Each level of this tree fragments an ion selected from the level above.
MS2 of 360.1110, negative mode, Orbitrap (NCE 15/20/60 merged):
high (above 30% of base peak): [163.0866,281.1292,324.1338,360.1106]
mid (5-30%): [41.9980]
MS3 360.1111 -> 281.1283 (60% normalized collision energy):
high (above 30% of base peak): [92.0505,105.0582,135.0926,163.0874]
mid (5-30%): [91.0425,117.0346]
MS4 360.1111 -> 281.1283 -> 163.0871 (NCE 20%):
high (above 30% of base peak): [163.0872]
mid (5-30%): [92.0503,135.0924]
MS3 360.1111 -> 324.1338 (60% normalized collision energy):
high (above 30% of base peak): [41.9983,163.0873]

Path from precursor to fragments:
C18H19ClN3O3- -(CH2ClNO)-> C17H17N2O2- -(C8H6O)-> C9H11N2O-
C18H19ClN3O3- -(ClH)-> C18H18N3O3-
adduct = [M+Cl]-
formula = C18H19N3O3
smiles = c1cccc2c1C(NC(=O)Nc1cccc(C(=O)N(C)C)c1)CO2
